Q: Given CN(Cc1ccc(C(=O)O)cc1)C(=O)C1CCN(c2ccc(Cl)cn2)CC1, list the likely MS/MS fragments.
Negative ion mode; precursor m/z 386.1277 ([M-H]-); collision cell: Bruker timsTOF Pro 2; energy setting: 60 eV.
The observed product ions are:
195.0696	40	C10H12ClN2-
171.0687	29	C8H12ClN2-
153.0229	265	C7H6ClN2-
131.0383	31
127.0071	999	C5H4ClN2-
126.0113	86	C6H5ClN-
112.0753	29	C6H10NO-
